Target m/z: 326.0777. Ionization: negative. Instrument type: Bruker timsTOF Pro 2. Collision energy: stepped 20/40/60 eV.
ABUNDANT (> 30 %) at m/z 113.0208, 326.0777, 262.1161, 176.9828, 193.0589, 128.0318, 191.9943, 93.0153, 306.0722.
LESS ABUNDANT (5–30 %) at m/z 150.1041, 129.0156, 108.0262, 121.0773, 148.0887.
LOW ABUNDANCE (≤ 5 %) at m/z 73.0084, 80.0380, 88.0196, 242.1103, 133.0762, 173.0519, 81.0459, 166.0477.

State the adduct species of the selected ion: [M-H]-
Monoisotopic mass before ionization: 327.0853
Give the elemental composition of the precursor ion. C14H14F2N3O2S-
What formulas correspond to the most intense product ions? 306.0722 C14H13FN3O2S-; 191.9943 C6H4F2NO2S-; 176.9828 C6H3F2O2S-; 150.1041 C8H12N3-; 113.0208 C6H3F2-
What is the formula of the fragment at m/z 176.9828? C6H3F2O2S-
Which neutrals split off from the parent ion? FH (hydrogen fluoride) to 306.0722
Identify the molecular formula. C14H15F2N3O2S
Degrees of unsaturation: 8
Structural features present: sulfonamide; benzene ring; piperidine; imidazole; aryl fluoride
Can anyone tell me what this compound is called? 1-(3,5-difluorobenzenesulfonyl)-3-(1H-imidazol-2-yl)piperidine
Putative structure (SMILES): O=S(=O)(c1cc(F)cc(F)c1)N1CCCC(c2ncc[nH]2)C1
